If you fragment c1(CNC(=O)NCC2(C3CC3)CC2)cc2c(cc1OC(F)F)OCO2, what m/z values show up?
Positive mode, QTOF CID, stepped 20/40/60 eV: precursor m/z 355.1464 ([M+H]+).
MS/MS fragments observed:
s (30-100%) at m/z 112.1126; 151.0395; 201.0364; 355.1469.
m (5-30%) at m/z 77.0387; 85.0398; 95.0859; 97.0452; 153.0355; 178.0499.
w (0-5%) at m/z 67.0543; 70.0653; 82.0652; 95.0296; 121.0289; 167.1182.
Collision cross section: 178.1
